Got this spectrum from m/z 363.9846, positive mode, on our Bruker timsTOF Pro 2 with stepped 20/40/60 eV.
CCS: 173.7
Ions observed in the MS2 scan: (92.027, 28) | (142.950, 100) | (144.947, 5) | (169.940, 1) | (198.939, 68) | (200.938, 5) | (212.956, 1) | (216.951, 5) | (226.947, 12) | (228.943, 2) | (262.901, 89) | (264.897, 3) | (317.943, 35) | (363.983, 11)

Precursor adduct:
[M+H]+
Exact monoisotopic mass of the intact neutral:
362.9776
What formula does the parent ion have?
C12H15BrNO5S+
What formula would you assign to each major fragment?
317.943 C10H9BrNO4S+, 262.901 C7H4BrO4S+, 198.939 C7H4BrO2+
m/z 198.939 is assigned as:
C7H4BrO2+
Neutral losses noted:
C2H6O (ethanol) to 317.943
What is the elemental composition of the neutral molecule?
C12H14BrNO5S
Count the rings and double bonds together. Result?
6
Key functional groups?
carboxylic acid; sulfonamide; benzene ring; aryl bromide
Structure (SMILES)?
CCOC1CN(S(=O)(=O)c2ccc(C(=O)O)c(Br)c2)C1
